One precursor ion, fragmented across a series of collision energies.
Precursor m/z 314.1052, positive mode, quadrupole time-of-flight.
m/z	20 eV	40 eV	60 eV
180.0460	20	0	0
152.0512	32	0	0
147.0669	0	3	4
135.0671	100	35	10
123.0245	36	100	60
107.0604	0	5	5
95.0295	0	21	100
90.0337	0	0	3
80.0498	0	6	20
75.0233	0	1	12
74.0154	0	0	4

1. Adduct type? [M+H]+
2. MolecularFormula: C15H12FN5O2
3. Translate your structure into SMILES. O=C(CNC(=O)c1cccc(F)c1)Nc1ccc2[nH]nnc2c1
